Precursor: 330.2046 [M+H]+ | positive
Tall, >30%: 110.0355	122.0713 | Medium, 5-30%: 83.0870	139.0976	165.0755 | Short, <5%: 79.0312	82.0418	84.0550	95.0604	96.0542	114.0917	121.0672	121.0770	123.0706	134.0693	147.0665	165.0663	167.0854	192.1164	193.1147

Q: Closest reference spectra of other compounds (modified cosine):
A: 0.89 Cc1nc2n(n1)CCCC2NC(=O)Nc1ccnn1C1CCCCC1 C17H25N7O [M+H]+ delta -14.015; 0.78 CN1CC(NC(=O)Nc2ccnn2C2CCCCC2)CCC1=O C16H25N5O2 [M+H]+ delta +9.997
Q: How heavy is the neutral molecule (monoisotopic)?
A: 329.1964
Q: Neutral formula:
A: C16H23N7O
Q: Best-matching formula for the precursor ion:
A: C16H24N7O+
Q: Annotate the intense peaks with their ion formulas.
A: 192.1164 C10H14N3O+, 110.0355 C4H4N3O+, 83.0870 C6H11+, 82.0418 C3H4N3+
Q: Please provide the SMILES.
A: O=C(NCCNc1ncccn1)Nc1ccnn1C1CCCCC1
Q: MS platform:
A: Bruker timsTOF Pro 2
Q: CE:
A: 40 eV
Q: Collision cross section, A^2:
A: 184.3
